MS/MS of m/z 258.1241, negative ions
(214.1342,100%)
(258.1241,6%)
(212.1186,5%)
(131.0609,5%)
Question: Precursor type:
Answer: [M-H]-
Question: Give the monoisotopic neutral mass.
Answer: 259.1321
Question: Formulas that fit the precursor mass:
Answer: C11H21ClF3N (-0.3 ppm), C9H18ClN7 (+0.6 ppm), C9H17F4N3O (+2.3 ppm), C14H17N3O2 (-2.7 ppm); 6 CHNOPSFCl formulas within 5 ppm
Question: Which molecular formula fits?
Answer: C14H17N3O2
Question: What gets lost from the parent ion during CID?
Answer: CO2 (carbon dioxide) to 214.1342; CH2O2 (formic acid (or H2O + CO)) to 212.1186
Question: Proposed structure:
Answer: CC(C)(C)c1cc(C(=O)O)nn1Cc1cccnc1
Question: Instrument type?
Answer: Orbitrap ID-X
Question: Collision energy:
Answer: NCE 20%
